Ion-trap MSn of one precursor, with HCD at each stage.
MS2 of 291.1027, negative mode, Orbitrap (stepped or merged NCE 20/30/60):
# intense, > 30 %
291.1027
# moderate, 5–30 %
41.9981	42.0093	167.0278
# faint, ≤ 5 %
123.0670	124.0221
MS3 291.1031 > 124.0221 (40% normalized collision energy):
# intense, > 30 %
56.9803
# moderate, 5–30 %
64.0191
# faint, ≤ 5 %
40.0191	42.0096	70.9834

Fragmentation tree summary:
C12H15N6OS- -(C6H9N5O)-> C6H6NS-
ADDUCT	[M-H]-
FORMULA	C12H16N6OS
SMILES	CC(C)C(NC(=O)c1csc(C2CC2)n1)c1nn[nH]n1
